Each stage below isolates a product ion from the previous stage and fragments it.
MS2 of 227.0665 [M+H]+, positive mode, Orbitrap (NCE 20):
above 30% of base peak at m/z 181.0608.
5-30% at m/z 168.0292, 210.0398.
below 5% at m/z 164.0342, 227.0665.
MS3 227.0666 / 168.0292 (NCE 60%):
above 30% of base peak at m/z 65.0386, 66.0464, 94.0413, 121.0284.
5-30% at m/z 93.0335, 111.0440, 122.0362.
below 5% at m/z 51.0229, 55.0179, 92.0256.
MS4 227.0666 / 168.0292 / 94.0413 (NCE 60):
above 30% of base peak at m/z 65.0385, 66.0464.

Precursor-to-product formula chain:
C9H11N2O5+, minus C2H5NO gives C7H6NO4+, minus CNO3 gives C6H6O+
Formula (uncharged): C9H10N2O5
What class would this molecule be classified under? Carboxylic acids and derivatives / Amino acids, peptides, and analogues
Compound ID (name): 3-Nitro-L-tyrosine
Any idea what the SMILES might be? NC(Cc1ccc(O)c([N+](=O)[O-])c1)C(=O)O
